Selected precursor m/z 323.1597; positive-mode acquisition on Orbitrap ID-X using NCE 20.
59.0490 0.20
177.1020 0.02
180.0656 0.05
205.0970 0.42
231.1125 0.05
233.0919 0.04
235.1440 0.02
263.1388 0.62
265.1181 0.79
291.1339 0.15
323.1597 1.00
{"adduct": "[M+H]+", "formula": "C16H22N2O5", "smiles": "COCCOc1cc(C(=O)NC2(C(=O)OC)CCCC2)ccn1"}
